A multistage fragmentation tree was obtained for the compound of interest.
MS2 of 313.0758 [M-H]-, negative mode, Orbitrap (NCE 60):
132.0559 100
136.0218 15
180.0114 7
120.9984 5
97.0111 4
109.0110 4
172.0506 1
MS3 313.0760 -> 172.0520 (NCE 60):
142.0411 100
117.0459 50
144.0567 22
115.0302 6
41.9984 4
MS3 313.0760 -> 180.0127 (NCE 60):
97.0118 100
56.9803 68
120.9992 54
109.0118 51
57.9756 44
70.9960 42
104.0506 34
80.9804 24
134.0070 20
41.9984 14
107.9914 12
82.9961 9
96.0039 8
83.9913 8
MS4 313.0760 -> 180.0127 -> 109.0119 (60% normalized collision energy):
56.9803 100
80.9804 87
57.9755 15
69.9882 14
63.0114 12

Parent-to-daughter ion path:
C15H13N4O2S- -(C6H7NOS)-> C9H6N3O-
C15H13N4O2S- -(C7H7N3)-> C8H6NO2S- -(C2HNO2)-> C6H5S-
{"formula": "C15H14N4O2S", "name": "N-(1H-1,3-BENZODIAZOL-2-YL)-2-[(3-METHYLTHIOPHEN-2-YL)FORMAMIDO]ACETAMIDE", "smiles": "Cc1ccsc1C(=O)NCC(=O)Nc1nc2ccccc2[nH]1"}
